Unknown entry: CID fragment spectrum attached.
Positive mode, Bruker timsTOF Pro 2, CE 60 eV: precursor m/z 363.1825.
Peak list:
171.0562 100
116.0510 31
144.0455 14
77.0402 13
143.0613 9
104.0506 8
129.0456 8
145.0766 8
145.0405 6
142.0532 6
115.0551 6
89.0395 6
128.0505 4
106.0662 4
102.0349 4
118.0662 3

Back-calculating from [M+H]+, 363.1825 - 1.0073 yields a neutral mass of 362.1752 Da.
Searched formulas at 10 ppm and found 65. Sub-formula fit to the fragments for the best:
C14H22N10S +0.7 ppm, 100%
C21H22N4O2 +2.6 ppm, 100%
C16H23ClN8 +5.0 ppm, 100%
Fragments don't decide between C21H22N4O2 and C14H22N10S here. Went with C21H22N4O2 (+2.6 ppm, RDBE 13).
Fragment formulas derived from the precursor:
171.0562 C10H7N2O+, loss of C11H16N2O
144.0455 C9H6NO+, loss of C12H17N3O
143.0613 C9H7N2+, loss of C12H16N2O2
116.0510 C8H6N+, loss of C13H17N3O2
77.0402 C6H5+, loss of C15H18N4O2; phenyl
So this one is N-(3-butanamido-2-methylphenyl)-1-phenyl-1H-pyrazole-4-carboxamide, C21H22N4O2, with SMILES CCCC(=O)Nc1cccc(NC(=O)c2cnn(-c3ccccc3)c2)c1C.
